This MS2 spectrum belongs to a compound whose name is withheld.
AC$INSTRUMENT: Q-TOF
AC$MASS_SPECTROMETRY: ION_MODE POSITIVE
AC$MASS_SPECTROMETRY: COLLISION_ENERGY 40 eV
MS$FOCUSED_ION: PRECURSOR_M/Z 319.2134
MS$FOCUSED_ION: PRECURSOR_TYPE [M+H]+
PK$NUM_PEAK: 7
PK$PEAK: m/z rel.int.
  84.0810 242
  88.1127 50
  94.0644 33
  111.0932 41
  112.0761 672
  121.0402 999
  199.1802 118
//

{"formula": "C17H26N4O2", "smiles": "CC(C)C(C)NC(=O)C1CCN(C(=O)Nc2ccncc2)CC1"}
